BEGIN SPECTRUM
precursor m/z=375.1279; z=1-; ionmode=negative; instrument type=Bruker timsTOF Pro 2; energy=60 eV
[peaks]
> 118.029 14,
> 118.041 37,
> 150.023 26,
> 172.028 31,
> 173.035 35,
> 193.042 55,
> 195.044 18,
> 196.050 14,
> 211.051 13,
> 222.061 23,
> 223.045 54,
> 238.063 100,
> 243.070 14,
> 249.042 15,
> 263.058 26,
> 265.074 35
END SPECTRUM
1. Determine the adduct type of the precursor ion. [M-H]-
2. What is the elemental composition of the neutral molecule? C18H18F2N4O3
3. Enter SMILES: CC(=O)Nc1cc(NC(=O)c2ccnc(NC(=O)C(C)C)c2)c(F)cc1F
